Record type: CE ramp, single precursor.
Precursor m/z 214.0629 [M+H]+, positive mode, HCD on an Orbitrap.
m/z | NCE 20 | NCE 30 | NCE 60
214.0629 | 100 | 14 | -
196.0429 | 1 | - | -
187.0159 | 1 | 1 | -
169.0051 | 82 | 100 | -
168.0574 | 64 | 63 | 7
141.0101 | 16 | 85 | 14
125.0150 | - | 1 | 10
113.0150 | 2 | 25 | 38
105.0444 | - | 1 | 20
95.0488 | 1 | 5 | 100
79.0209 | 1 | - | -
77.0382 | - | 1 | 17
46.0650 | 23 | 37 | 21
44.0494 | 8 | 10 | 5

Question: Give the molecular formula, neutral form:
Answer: C10H12ClNO2
Question: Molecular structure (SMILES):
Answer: c1cccc(Cl)c1C(C(=O)O)N(C)C
